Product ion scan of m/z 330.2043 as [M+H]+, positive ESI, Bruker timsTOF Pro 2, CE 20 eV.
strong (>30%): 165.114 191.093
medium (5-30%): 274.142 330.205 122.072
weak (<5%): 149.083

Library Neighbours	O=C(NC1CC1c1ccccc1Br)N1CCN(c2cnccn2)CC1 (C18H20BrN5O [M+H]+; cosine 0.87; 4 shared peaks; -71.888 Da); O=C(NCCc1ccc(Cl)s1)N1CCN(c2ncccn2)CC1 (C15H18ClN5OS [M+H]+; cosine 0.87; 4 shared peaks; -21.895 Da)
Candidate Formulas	C18H26F3NO (+1.1 ppm), C16H23N7O (+1.9 ppm), C13H29F2N3O2S (+6.6 ppm); 23 CHNOPSFCl formulas within 10 ppm
Formula	C16H23N7O
Fragments	274.142 C12H16N7O+, 191.093 C9H11N4O+, 165.114 C8H13N4+, 122.072 C6H8N3+
Rdbe	9
Smiles	CC(C)(C)n1cc(NC(=O)N2CCN(c3ncccn3)CC2)cn1
